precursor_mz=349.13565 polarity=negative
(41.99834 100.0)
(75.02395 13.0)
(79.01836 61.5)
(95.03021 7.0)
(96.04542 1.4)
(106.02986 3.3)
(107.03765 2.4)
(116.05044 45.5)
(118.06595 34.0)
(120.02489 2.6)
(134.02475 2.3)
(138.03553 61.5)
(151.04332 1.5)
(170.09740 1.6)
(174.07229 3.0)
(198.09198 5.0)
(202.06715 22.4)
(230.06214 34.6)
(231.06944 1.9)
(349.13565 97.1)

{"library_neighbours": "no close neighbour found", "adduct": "[M-H]-", "neutral_mass": "350.1431", "formula": "C21H19FN2O2", "diagnostic_ions": "41.99834 = cyanate", "groups": "amide, aniline nitrogen, benzene ring, furan, aryl fluoride", "smiles": "O=C(NCC(c1ccco1)N1CCc2ccccc21)c1cccc(F)c1", "instrument": "Orbitrap ID-X, MSn scans merged into one pseudo-MS2", "collision_energy": "stepped or merged NCE 20/30/40/60"}
